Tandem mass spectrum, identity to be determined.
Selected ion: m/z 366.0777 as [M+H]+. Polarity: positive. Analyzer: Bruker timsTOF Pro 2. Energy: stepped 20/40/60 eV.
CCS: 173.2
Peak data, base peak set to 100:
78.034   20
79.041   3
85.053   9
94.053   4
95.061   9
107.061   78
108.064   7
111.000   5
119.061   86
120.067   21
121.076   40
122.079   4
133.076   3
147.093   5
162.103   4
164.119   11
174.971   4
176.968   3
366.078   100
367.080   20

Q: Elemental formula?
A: C17H17Cl2N3O2
Q: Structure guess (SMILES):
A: O=C(COc1ccc(Cl)cc1Cl)N1CCN(c2ccccn2)CC1
